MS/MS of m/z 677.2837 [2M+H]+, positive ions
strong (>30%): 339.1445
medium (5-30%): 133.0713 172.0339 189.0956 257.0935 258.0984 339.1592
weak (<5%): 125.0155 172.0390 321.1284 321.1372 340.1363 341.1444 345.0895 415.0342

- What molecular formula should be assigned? C18H18N4O3
- Propose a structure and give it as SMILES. O=C(NC1CCOC1c1ccnn1C)c1cc(O)nc2ccccc12
- State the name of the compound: 2-hydroxy-N-[(2S,3S)-2-(1-methyl-1H-pyrazol-5-yl)oxolan-3-yl]quinoline-4-carboxamide
- MS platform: Bruker timsTOF Pro 2
- Collision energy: 40 eV
- CCS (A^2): 244.5
